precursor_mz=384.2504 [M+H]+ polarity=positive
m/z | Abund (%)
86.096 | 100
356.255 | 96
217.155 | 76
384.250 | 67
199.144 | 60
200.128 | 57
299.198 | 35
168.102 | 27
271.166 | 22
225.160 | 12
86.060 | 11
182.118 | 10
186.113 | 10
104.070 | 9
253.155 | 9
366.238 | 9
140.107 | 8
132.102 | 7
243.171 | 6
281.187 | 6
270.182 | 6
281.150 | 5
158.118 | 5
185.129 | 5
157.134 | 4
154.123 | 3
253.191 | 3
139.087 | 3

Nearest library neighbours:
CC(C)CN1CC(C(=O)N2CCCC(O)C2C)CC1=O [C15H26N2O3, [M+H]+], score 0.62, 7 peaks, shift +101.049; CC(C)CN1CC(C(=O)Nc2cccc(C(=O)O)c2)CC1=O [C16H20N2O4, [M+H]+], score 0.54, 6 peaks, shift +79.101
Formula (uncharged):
C19H33N3O5
What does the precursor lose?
H2O (water) to 366.238, CO (carbon monoxide) to 356.255
Substructure-indicative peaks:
86.096 = leucine/isoleucine immonium
To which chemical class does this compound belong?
Amino acids, peptides, and analogues
What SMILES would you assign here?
CC(C)CC1NC(=O)C(C)NC(=O)C(CC(C)C)OC(=O)CCCNC1=O
Which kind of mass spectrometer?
Orbitrap ID-X
Collision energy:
20% (normalized)
